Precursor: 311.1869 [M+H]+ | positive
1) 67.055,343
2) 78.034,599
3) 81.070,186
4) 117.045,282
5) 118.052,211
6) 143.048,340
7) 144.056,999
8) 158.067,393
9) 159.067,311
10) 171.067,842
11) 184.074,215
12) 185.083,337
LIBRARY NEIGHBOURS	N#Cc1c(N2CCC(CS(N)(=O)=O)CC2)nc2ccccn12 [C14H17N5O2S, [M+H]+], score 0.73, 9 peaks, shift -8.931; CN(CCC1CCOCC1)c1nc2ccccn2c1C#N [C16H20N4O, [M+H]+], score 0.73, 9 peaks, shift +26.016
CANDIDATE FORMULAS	C18H22N4O (+0.8 ppm), C12H24F2N4O3 (-6.5 ppm), C12H27ClN4O3 (+7.9 ppm); 22 CHNOPSFCl formulas within 10 ppm
FORMULA	C18H22N4O
FRAGMENTS	171.067 C9H7N4+; 144.056 C8H6N3+; 78.034 C5H4N+
NAME	2-{1-oxa-4-azaspiro[5.6]dodecan-4-yl}imidazo[1,2-a]pyridine-3-carbonitrile
SMILES	c1(C#N)c(N2CCOC3(CCCCCC3)C2)nc2ccccn12
INSTRUMENT	Bruker timsTOF Pro 2
COLLISION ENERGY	60 eV
CCS	177.7
